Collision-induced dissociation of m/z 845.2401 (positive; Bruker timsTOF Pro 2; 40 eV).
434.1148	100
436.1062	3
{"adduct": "[2M+Na]+", "neutral_mass": "411.1253", "formula": "C21H21N3O4S"}
